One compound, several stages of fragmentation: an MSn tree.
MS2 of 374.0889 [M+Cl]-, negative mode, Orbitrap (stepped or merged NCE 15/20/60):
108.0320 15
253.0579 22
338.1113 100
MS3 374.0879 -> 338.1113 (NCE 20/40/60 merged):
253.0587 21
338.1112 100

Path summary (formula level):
C16H16ClF3N3O2- -(ClH)-> C16H15F3N3O2-
FORMULA	C16H16F3N3O2
SMILES	CC(N)CC(=O)Nc1ccc(Oc2ccc(C(F)(F)F)cc2)nc1
